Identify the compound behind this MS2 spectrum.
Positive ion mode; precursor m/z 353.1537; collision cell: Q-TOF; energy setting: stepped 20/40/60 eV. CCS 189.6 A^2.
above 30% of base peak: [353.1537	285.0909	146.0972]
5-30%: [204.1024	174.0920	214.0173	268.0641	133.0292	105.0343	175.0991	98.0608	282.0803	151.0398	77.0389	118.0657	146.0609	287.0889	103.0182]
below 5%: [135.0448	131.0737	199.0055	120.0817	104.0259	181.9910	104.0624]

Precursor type [M+H]+; M(neutral) = 353.1537 - 1.0073 = 352.1464 Da.
With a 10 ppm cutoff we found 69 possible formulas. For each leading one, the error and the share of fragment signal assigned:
C17H24N2O4S +2.1 ppm, 97%
C10H19ClF2N10 +3.8 ppm, 80%
C18H17FN6O +4.6 ppm, 80%
Fragment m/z 98.0608 (C5H8NO+) is derivable from C17H24N2O4S only; C10H19ClF2N10 lacks the atoms for it.
Given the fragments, C17H24N2O4S is the most plausible formula (+2.1 ppm; RDBE 7).
Annotated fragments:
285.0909 C12H17N2O4S+, loss of C5H8
214.0173 C8H8NO4S+, loss of C9H17N
204.1024 C12H14NO2+, loss of C5H11NO2S
174.0920 C11H12NO+, loss of C6H13NO3S
146.0972 C10H12N+, loss of C7H13NO4S
The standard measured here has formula C17H24N2O4S and structure COc1ccc(C(=O)N2CCCC2)cc1S(=O)(=O)NC1CCCC1.
